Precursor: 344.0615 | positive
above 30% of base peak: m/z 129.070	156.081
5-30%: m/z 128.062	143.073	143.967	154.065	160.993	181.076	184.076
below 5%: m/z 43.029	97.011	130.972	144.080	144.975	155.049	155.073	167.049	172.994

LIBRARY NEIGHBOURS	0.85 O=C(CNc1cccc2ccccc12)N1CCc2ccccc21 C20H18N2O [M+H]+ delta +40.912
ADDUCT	[M+H]+
FORMULA	C17H14ClN3OS
FRAGMENTS	184.076 C12H10NO+, 156.081 C11H10N+, 143.967 C5H3ClNS+, 143.073 C10H9N+, 129.070 C10H9+
SMILES	Clc1ccc(C=NNC(=O)CNc2cccc3ccccc23)s1
INSTRUMENT	Orbitrap ID-X
COLLISION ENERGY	NCE 60%
